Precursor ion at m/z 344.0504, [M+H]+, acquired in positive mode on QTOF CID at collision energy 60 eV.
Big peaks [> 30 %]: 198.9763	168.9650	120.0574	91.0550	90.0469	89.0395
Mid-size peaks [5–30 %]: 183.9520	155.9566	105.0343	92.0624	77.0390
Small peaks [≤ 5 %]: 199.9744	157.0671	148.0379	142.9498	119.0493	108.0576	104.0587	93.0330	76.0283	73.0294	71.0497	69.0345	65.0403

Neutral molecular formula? C14H18BrNO4. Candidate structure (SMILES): COc1cc(Br)cc(CNC(=O)C2(OC)CCOC2)c1. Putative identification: N-[(3-bromo-5-methoxyphenyl)methyl]-3-methoxyoxolane-3-carboxamide.
